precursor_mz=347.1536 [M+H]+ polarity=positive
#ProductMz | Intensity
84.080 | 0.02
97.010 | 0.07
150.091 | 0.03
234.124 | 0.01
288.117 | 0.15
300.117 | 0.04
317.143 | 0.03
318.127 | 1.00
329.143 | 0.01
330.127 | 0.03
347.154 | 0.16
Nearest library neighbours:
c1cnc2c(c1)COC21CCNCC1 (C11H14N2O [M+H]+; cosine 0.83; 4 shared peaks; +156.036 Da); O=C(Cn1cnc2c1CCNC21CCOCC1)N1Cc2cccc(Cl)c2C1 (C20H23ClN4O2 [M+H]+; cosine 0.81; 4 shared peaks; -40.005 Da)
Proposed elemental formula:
C17H22N4O2S
Give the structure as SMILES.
c1csc(CNC(=O)CN2CCc3[nH]cnc3C23CCOCC3)c1
Instrument:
Orbitrap ID-X
Energy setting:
NCE 30%
